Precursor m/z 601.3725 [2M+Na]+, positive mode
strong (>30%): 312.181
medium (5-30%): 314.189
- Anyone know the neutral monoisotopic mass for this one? 289.1903
- Which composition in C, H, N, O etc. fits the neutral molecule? C15H23N5O
- Which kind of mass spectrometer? Bruker timsTOF Pro 2
- CE: stepped 20/40 eV
